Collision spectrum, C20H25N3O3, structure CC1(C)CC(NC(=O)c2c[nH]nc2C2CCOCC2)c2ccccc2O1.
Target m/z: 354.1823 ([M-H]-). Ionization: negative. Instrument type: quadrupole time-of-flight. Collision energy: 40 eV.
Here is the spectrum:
120.046 = 100 [C7H6NO-] | 151.087 = 30 [C8H11N2O-] | 121.077 = 19 [C7H9N2-] | 118.030 = 13 [C7H4NO-] | 354.184 = 11 [C20H24N3O3-] | 93.036 = 9 [C6H5O-] | 133.077 = 5 [C8H9N2-] | 298.121 = 5 [C16H16N3O3-]
